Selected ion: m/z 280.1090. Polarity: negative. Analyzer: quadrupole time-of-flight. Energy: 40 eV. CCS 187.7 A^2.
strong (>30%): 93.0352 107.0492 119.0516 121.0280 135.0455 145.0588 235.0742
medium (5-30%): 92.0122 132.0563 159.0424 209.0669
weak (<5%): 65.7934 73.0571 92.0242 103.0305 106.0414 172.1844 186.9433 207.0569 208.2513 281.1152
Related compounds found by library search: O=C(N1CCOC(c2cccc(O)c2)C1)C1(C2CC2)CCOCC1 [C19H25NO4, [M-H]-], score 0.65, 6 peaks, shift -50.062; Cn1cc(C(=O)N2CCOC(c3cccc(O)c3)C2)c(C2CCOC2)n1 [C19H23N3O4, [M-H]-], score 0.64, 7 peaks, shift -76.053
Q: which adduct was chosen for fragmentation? [M-H]-
Determine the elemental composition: C16H15N3O2
Fragmentation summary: 135.0455 C8H7O2-, 121.0280 C7H5O2-, 119.0516 C8H7O-, 107.0492 C7H7O-, 93.0352 C6H5O-
Molecule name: 6-[2-(3-hydroxyphenyl)morpholin-4-yl]pyridine-2-carbonitrile
Structure, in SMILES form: N#Cc1cccc(N2CCOC(c3cccc(O)c3)C2)n1
